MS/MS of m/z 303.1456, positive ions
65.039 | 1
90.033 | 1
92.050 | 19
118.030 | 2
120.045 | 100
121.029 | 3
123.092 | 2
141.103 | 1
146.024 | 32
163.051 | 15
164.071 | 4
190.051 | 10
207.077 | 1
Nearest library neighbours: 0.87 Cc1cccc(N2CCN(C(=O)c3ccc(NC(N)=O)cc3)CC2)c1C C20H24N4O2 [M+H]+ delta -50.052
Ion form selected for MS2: [M+H]+
Formula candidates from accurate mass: C15H18N4O3 (+1.4 ppm), C13H23N2O4P (-4.0 ppm), C9H20F2N4O5 (-6.1 ppm), C15H18F4N2 (-7.6 ppm), C10H24F2N4S2 (-9.0 ppm); 33 CHNOPSFCl formulas within 10 ppm
What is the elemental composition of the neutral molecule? C15H18N4O3
Product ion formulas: 146.024 C8H4NO2+, 120.045 C7H6NO+, 92.050 C6H6N+
Suggested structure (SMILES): Cc1cc(C)n(CCOC(=O)c2ccc(NC(N)=O)cc2)n1
Title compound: 2-(3,5-dimethyl-1H-pyrazol-1-yl)ethyl 4-(carbamoylamino)benzoate
MS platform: Bruker timsTOF Pro 2
Collision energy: 40 eV
Collision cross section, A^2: 175.7
